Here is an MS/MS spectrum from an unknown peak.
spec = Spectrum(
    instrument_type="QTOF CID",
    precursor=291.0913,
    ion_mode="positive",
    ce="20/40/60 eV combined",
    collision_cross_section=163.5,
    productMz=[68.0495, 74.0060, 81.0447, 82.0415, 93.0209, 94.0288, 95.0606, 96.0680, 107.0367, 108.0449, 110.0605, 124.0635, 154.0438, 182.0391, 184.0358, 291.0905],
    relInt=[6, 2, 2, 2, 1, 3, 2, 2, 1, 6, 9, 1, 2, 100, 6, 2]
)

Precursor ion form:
[M+H]+
What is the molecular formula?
C13H14N4O2S
What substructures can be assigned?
thioether; furan
Elucidated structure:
c1(-c2nnc(SCc3c(C)noc3C)n2C)ccco1
Common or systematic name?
3-{[(3,5-dimethyl-1,2-oxazol-4-yl)methyl]sulfanyl}-5-(furan-2-yl)-4-methyl-4H-1,2,4-triazole
